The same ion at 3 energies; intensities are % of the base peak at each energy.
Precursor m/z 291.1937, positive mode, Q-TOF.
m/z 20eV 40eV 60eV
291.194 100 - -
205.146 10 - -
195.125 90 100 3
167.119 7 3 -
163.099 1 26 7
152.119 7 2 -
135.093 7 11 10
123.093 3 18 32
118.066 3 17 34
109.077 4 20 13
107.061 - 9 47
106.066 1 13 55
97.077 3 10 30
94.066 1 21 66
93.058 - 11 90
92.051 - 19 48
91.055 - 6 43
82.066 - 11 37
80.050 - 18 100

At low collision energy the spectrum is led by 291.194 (C14H23N6O+); at high energy, 80.050 (C5H6N+) takes over.
Question: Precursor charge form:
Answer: [M+H]+
Question: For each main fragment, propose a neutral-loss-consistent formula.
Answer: 195.125 C9H15N4O+, 163.099 C8H11N4+, 135.093 C8H11N2+, 123.093 C7H11N2+, 109.077 C6H9N2+, 107.061 C6H7N2+, 106.066 C7H8N+, 97.077 C5H9N2+
Question: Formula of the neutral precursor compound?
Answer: C14H22N6O
Question: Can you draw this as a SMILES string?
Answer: COC1CN(CCn2nc(C)cc2C)CC1c1c[nH]nn1
